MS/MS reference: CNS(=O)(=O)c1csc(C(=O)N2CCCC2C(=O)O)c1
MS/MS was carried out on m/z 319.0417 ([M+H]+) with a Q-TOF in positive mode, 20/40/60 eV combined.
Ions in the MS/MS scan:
```text
68.0494 (rel. int. 96) <C4H6N+>
70.0649 (rel. int. 78) <C4H8N+>
82.9950 (rel. int. 313) <C4H3S+>
174.9529 (rel. int. 142) <C5H3O3S2+>
203.9790 (rel. int. 999) <C6H6NO3S2+>
205.9748 (rel. int. 100)
273.0367 (rel. int. 440) <C10H13N2O3S2+>
319.0419 (rel. int. 88) <C11H15N2O5S2+>
```
Ion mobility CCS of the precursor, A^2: 171.4
